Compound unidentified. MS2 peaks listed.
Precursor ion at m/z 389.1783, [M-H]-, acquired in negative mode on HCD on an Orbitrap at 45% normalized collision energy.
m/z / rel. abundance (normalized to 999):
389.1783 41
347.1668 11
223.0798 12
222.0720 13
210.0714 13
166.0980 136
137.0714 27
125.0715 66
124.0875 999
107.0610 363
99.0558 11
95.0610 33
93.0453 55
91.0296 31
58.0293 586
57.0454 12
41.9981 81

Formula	C23H23FN4O
Smiles	Cn1cc(CCNC(=O)CCc2c(-c3ccccc3)[nH]c3ccc(F)cc23)cn1
